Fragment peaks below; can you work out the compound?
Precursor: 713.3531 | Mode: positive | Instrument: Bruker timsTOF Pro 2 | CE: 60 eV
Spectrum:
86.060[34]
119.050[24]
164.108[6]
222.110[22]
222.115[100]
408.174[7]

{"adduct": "[2M+H]+", "formula": "C20H24N2O4", "smiles": "CCNC(=O)COc1ccc(CNC2COc3ccccc32)cc1OC"}
